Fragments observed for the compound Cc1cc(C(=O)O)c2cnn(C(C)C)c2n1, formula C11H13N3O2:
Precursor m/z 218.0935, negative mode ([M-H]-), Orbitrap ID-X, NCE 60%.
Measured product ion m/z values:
over 30%: 116.025 [C6H2N3-] 131.049 [C7H5N3-] 132.069
5 to 30%: 93.009 106.066 120.020 131.061 132.057 [C7H6N3-] 134.036 [C6H4N3O-] 174.104 [C10H12N3-]
